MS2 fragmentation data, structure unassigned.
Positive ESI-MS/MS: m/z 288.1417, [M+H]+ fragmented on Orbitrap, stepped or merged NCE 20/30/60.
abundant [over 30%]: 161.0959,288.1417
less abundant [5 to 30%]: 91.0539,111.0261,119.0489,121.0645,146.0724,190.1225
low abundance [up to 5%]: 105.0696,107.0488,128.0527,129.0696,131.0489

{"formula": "C17H21NOS", "groups": "methoxy; secondary amine; benzene ring; thiophene", "smiles": "COc1cccc2c1CCC(NCCc1cccs1)C2"}
